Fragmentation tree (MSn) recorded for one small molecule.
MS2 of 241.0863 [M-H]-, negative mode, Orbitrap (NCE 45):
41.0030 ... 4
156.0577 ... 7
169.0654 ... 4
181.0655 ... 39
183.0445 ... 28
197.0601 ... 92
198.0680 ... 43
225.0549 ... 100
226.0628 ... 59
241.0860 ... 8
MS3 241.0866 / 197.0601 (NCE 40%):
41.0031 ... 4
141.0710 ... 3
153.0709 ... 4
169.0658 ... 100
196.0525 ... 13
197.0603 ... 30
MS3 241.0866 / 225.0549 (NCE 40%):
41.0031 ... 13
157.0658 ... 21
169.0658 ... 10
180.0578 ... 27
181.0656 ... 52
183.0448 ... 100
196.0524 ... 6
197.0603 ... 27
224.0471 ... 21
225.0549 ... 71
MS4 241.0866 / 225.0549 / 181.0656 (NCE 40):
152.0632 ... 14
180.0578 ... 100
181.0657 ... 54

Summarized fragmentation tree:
C15H13O3-, minus C2H4O gives C13H9O2-
C15H13O3-, minus CH4 gives C14H9O3-, minus CO2 gives C13H9O-
Determine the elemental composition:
C15H14O3
Chemical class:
Stilbenes
Give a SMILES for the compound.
COc1cc(O)cc(C=Cc2cccc(O)c2)c1
Compound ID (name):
Thunalbene
Which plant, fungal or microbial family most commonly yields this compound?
Orchidaceae
